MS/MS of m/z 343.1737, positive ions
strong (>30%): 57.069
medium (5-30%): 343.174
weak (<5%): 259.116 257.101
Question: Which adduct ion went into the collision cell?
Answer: [M+H]+
Question: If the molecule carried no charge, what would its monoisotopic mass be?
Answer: 342.1667
Question: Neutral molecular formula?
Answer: C16H21F3N4O
Question: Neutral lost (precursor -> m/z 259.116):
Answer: C5H8O
Question: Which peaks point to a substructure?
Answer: 57.069 = butyl cation
Question: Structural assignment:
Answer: n1c(C(F)(F)F)ccnc1N1CC2CN(C(=O)C(C)(C)C)CC2C1
Question: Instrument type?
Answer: Orbitrap ID-X
Question: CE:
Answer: 30% (normalized)
